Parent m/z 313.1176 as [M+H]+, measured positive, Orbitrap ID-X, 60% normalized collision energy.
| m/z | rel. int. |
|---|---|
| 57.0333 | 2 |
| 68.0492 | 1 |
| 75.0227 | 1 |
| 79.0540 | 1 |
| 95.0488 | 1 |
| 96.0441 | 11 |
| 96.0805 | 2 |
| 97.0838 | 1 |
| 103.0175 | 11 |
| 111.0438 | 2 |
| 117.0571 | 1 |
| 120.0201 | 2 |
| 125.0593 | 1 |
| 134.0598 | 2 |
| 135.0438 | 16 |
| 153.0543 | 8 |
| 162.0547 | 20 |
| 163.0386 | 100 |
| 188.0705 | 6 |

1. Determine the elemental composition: C17H16N2O4
2. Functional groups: ester; amide; methoxy; benzene ring; pyridine
3. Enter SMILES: COC(=O)c1ccc(C(=O)N2CC(Oc3cccnc3)C2)cc1
